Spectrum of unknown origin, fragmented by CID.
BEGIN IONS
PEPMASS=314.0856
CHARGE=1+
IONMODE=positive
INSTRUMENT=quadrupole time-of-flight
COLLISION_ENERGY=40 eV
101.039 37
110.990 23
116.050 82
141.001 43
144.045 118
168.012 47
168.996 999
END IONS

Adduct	[M+H]+
Formula	C17H15NO3S
Smiles	c1(N(CC)C(=O)c2ccc(C(=O)OC)s2)cccc(C#C)c1
